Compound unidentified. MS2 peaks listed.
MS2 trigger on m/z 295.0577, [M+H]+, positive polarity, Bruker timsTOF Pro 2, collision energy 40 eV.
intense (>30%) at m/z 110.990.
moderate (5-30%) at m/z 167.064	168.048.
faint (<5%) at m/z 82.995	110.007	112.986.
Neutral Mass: 294.0497
Formula: C13H14N2O2S2
Smiles: s1cccc1C(=O)NCC(C)NC(=O)c1cccs1
